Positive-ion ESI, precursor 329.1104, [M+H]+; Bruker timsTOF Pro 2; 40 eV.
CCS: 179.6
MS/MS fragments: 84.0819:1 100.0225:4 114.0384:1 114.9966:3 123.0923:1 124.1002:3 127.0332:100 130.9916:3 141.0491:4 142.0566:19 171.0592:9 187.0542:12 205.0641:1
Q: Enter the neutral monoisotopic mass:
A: 328.1028
Q: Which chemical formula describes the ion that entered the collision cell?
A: C13H21N4O2S2+
Q: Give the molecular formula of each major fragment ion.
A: 187.0542 C7H11N2O2S+; 171.0592 C7H11N2OS+; 142.0566 C6H10N2S+; 141.0491 C6H9N2S+; 127.0332 C5H7N2S+; 124.1002 C7H12N2+
Q: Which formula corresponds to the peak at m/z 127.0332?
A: C5H7N2S+
Q: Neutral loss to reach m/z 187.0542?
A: C6H10N2S
Q: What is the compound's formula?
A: C13H20N4O2S2
Q: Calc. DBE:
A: 6
Q: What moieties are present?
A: aniline nitrogen; sulfonamide; imidazole; thiazole
Q: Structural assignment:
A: CC(C)Cn1cnc(S(=O)(=O)Nc2ncc(C(C)C)s2)c1
